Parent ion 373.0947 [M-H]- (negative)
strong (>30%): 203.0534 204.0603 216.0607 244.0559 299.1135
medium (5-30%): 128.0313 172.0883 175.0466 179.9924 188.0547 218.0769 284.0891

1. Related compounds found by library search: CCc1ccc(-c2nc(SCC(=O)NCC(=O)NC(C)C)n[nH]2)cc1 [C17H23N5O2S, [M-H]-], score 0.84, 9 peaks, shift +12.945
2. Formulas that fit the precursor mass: C19H22Cl2F2O (+1.1 ppm), C18H16F2N4OS (+1.8 ppm), C20H22O3S2 (+2.5 ppm), C18H19N2O5P (-3.2 ppm), C19H19ClN2O4 (-3.6 ppm); 140 CHNOPSFCl formulas within 10 ppm
3. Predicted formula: C18H16F2N4OS
4. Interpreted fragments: 244.0559 C12H10N3OS-, 204.0603 C10H10N3S-, 172.0883 C10H10N3-
5. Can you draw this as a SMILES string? c1cc(-c2nnc(SCC(=O)Nc3ccc(F)c(F)c3)[nH]2)ccc1CC
6. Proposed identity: N-(3,4-difluorophenyl)-2-{[5-(4-ethylphenyl)-4H-1,2,4-triazol-3-yl]sulfanyl}acetamide
7. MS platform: Bruker timsTOF Pro 2
8. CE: 40 eV
9. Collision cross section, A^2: 190.5
